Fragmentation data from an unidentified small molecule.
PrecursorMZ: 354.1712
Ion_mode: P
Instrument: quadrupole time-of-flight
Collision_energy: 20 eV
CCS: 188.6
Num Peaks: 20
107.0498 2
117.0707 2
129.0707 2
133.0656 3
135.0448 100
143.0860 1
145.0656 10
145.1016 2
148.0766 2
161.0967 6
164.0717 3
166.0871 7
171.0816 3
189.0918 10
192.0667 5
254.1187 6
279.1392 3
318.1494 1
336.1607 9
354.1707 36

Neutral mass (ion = [M+H]+): 354.1712 - 1.0073 = 353.1639 Da.
Of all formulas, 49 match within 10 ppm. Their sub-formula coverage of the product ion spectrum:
C14H23N7O2S +1.5 ppm, 99%
C21H23NO4 +3.4 ppm, 99%
C15H24N5O3P +6.4 ppm, 100%
Tie-break: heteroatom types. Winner C21H23NO4 (+3.4 ppm, RDBE 11); runner-up C15H24N5O3P needs more element kinds.
Fragment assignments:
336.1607 C21H22NO3+, loss of water (H2O)
254.1187 C16H16NO2+, loss of C5H8O2
189.0918 C12H13O2+, loss of C9H11NO2
166.0871 C9H12NO2+, loss of C12H12O2
161.0967 C11H13O+, loss of C10H11NO3
145.0656 C10H9O+, loss of C11H15NO3
135.0448 C8H7O2+, loss of C13H17NO2
Rough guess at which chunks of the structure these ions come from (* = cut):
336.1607 *C(=O)c1ccc(CN(C)C(=O)C2CCCOC2c2ccccc2)cc1
189.0918 *C(=O)C1CCCOC1c1ccccc1
166.0871 *N(C)Cc1ccc(C(=O)O)cc1
161.0967 *C1CCCOC1c1ccccc1
The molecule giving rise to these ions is c1ccc(C2OCCCC2C(=O)N(C)Cc2ccc(C(=O)O)cc2)cc1 (C21H23NO4).
